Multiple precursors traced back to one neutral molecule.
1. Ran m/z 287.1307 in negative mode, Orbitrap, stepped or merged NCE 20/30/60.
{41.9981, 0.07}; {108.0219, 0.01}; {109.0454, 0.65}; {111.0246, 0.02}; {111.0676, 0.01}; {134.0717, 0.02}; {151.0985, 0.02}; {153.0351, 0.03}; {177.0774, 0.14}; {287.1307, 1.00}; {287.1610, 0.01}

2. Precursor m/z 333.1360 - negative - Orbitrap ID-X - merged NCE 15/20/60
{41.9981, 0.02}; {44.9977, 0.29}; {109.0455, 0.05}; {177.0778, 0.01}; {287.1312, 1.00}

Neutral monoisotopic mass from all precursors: 288.1380 from 287.1307 as [M-H]-; 288.1378 from 333.1360 as [M+HCOO]-.
Q: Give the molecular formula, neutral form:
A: C15H17FN4O
Q: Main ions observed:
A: from the [M-H]- precursor, 177.0774 C8H9N4O-; 109.0454 C7H6F-; 41.9981 CNO-
Q: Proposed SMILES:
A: Cc1nc2n(n1)CC(NC(=O)Cc1ccc(F)cc1)CC2
